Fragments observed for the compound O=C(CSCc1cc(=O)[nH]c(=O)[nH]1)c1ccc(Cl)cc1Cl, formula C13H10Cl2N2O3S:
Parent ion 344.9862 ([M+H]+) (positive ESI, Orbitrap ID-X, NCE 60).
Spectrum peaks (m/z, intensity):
157.0065 100
114.0007 30
139.9799 18
86.9897 12
126.0420 8
113.0166 7
129.0115 5
86.0058 4
98.0470 4
71.9900 4
70.0285 4
111.9851 3
